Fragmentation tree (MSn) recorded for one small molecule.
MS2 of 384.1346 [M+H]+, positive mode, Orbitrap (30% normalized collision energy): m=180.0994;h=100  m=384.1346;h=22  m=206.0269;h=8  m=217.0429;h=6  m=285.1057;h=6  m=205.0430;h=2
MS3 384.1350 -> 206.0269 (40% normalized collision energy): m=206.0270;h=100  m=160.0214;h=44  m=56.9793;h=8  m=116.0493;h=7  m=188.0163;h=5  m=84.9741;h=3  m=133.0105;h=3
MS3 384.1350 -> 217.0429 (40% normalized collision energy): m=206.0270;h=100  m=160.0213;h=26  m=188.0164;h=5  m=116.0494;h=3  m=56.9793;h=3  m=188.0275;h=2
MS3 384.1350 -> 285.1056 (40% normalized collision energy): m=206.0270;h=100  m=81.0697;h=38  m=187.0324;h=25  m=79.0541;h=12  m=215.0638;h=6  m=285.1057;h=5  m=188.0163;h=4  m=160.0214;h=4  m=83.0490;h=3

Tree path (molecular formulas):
C18H21F3N3OS+ -(C7H12F3N)-> C11H9N2OS+
C18H21F3N3OS+ -(C2H4F3N)-> C16H17N2OS+
formula: C18H20F3N3OS
smiles: O=C(NCC1CCN(CC(F)(F)F)CC1)c1csc(-c2ccccc2)n1
